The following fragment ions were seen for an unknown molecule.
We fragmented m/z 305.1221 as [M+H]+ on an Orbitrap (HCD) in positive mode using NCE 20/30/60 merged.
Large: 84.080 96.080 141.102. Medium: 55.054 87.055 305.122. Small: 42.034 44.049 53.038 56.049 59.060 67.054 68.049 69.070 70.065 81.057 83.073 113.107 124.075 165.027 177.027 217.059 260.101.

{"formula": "C12H15F3N4O2", "smiles": "NC(=O)CN1CCC(Oc2nccc(C(F)(F)F)n2)CC1"}
